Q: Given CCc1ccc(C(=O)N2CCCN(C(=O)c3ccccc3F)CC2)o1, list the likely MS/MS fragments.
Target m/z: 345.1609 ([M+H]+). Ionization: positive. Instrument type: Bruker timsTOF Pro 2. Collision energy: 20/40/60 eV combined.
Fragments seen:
75.023 / 3 C6H3+; 95.029 / 16 C6H4F+; 108.021 / 2 C6H4O2+; 123.025 / 100 C7H4FO+; 123.044 / 58 C7H7O2+; 249.104 / 43 C13H14FN2O2+; 345.161 / 28 C19H22FN2O3+
Collision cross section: 174.9
